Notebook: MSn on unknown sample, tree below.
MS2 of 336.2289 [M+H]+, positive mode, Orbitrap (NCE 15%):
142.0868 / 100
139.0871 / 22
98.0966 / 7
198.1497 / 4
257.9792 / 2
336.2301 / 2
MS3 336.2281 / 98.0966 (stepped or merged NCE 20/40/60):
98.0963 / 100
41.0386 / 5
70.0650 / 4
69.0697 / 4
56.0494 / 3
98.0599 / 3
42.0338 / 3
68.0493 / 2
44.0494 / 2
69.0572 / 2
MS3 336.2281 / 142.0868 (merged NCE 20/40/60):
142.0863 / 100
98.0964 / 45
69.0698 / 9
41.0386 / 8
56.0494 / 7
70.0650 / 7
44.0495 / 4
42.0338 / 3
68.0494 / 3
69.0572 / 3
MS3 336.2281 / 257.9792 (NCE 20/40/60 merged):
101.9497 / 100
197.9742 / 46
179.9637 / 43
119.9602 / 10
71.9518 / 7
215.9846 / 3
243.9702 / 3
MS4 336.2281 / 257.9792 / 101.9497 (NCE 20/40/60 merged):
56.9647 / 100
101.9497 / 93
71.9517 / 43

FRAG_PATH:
C18H30N3O3+, minus C12H18N2O3 gives C6H12N+
C18H30N3O3+, minus C11H18N2O gives C7H12NO2+
1. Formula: C18H29N3O3
2. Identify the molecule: tert-butyl 4-{[(2,5,6-trimethylpyrimidin-4-yl)oxy]methyl}piperidine-1-carboxylate
3. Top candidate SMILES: Cc1nc(C)c(C)c(OCC2CCN(C(=O)OC(C)(C)C)CC2)n1
